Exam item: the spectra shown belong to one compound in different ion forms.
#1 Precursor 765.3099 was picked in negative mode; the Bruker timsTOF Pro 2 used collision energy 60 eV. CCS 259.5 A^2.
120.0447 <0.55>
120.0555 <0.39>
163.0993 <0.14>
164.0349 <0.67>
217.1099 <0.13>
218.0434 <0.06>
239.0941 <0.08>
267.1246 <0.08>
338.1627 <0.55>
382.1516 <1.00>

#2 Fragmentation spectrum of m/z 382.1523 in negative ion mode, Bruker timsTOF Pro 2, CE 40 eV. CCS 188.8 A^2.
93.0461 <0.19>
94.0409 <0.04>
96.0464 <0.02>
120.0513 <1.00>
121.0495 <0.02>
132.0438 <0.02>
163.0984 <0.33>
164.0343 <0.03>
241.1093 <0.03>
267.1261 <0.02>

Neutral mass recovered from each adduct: 383.1586 from 765.3099 as [2M-H]-; 383.1596 from 382.1523 as [M-H]-.
Neutral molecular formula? C19H21N5O4
Annotated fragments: from the [2M-H]- precursor, 382.1516 C19H20N5O4-, 338.1627 C18H20N5O2-, 164.0349 C8H6NO3-, 120.0555 C6H6N3-, 120.0447 C7H6NO-
Annotated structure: O=C(O)c1cccc(C(=O)NCCC(=O)N2CCN(c3ncccn3)CC2)c1
